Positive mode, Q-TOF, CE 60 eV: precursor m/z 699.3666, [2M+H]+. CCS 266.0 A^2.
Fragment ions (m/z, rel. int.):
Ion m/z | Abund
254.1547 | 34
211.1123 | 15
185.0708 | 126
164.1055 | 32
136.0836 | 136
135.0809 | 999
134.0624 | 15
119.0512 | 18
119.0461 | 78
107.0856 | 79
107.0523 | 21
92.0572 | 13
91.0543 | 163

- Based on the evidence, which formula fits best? C21H23N3O2
- formula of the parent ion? C42H47N6O4+
- Interpreted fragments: 185.0708 C11H9N2O+; 135.0809 C9H11O+; 91.0543 C7H7+
- Which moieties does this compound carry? amide; benzene ring; pyrazole
- Structure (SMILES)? CCOc1ccccc1CN(C)C(=O)c1ccc(Cn2cccn2)cc1
